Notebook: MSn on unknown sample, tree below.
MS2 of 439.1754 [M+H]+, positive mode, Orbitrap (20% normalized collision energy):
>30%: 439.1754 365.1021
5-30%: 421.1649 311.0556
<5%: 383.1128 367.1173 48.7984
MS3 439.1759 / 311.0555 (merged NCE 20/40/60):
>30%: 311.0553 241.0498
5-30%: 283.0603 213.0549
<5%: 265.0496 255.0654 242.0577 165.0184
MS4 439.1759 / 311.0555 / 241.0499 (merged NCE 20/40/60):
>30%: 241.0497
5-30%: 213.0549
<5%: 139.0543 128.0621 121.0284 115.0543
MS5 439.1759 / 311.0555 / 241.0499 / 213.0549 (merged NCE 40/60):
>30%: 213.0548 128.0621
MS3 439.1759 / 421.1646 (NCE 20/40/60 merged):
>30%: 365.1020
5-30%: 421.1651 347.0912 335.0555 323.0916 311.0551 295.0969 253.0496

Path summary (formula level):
C25H27O7+, minus C8H16O gives C17H11O6+, minus C3H2O2 gives C14H9O4+, minus CO gives C13H9O3+
C25H27O7+, minus H2O gives C25H25O6+
Formula: C25H26O7
Smiles: C(=C)(C)C(O)Cc1c(O)cc(O)c2c(=O)c(CC=C(C)C)c(-c3ccc(O)cc3O)oc12
